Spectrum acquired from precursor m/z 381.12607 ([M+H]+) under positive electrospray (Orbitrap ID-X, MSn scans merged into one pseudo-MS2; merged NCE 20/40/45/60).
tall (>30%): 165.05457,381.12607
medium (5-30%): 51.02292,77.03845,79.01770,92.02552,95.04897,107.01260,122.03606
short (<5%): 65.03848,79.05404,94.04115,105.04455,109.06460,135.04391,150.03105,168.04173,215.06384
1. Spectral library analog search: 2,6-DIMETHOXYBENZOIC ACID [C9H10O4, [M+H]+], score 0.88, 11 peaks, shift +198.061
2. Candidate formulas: C24H16F4 (-0.1 ppm), C9H20F3N6O5P (+0.8 ppm), C21H20N2O3S (-1.8 ppm), C10H22F2N4O7S (+2.8 ppm); 69 CHNOPSFCl formulas within 5 ppm
3. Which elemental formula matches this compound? C21H20N2O3S
4. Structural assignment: COc1cc(OC)ccc1C(=O)N1CCc2cc(-c3csc(C)n3)ccc21
5. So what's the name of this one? 1-(2,4-DIMETHOXYBENZOYL)-5-(2-METHYL-1,3-THIAZOL-4-YL)-2,3-DIHYDRO-1H-INDOLE
